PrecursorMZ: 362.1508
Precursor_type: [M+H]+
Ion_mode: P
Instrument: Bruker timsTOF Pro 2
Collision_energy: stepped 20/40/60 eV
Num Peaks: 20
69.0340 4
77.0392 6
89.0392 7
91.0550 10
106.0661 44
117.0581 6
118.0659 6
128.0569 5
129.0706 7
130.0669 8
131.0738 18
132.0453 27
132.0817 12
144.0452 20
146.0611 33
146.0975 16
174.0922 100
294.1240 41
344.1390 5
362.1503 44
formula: C21H19N3O3
smiles: O=C(NCc1cccc(NC(=O)C2CC2)c1)c1cc2ccccc2c(=O)[nH]1
